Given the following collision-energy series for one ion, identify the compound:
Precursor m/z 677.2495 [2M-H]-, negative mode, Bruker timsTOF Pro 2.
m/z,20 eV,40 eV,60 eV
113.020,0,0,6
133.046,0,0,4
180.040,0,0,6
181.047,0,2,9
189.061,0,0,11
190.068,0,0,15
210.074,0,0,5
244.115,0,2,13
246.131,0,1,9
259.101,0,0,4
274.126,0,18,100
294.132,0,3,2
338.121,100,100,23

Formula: C17H19F2NO4
Smiles: O=C(O)CN(C(=O)C1CC1c1ccc(F)cc1F)C1CCOCC1
Name: 2-{1-[2-(2,4-difluorophenyl)cyclopropyl]-N-(oxan-4-yl)formamido}acetic acid
